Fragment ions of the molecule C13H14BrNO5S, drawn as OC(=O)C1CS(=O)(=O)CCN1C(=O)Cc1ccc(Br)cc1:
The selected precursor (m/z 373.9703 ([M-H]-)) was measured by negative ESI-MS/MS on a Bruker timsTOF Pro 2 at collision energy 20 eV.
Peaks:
# minor, below 5%
238.9954
# intermediate, 5-30%
168.9672,178.0185,329.9798
# dominant, above 30% of base peak
134.0282,237.9876
Ion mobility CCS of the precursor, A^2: 174.2
